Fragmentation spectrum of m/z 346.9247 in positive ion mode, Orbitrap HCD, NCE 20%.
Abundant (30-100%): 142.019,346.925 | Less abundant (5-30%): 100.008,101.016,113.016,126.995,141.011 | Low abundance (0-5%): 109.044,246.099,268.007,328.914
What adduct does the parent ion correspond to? [M+H]+
Formula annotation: C11H8BrClN2O2S
Deduced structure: c1cc(OCC(=O)Nc2nccs2)c(Br)cc1Cl
